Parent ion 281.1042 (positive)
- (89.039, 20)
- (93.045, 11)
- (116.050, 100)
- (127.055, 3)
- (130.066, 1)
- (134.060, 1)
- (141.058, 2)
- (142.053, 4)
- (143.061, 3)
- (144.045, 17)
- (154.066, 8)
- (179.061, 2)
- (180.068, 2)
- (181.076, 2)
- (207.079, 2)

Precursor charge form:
[M+H]+
Chemical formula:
C15H12N4O2
2D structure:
NC(=O)c1ccc(NC(=O)c2cccc3cc[nH]c23)cn1
MS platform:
Bruker timsTOF Pro 2
CE:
60 eV
